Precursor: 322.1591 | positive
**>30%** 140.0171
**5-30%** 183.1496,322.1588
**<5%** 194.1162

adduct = [M+H]+
formula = C16H23N3O2S
fragments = 183.1496 C10H19N2O+, 140.0171 C6H6NOS+
smiles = O=C(CCc1nccs1)N1CCC(N2CCCCC2=O)CC1
instrument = Bruker timsTOF Pro 2
collision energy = 20 eV
ccs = 170.7
